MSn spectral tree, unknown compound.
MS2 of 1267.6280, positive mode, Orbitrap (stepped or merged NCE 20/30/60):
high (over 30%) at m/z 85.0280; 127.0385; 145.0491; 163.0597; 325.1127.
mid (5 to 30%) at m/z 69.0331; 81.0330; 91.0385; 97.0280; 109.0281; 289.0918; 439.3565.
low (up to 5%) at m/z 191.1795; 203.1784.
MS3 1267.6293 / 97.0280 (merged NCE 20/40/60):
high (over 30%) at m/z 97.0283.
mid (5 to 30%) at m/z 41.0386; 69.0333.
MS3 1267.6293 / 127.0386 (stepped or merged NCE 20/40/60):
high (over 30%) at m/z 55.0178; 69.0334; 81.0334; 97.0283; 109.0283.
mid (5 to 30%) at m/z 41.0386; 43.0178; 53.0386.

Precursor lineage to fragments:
C60H99O28+, minus C55H94O26 gives C5H5O2+
C60H99O28+, minus C54H92O25 gives C6H7O3+
Adduct: [M+H]+
Formula: C60H98O28
Np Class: Terpenoids; Triterpenoids; Oleanane triterpenoids
Smiles: CC1(C)CCC2(C(=O)OC3OC(CO)C(O)C(O)C3O)CCC3(C)C(=CCC4C5(C)CCC(OC6OC(CO)C(O)C(OC7OC(CO)C(O)C(OC8OC(CO)C(O)C(O)C8O)C7O)C6OC6OC(CO)C(O)C(O)C6O)C(C)(C)C5CCC43C)C2C1
Name: Congmunoside X
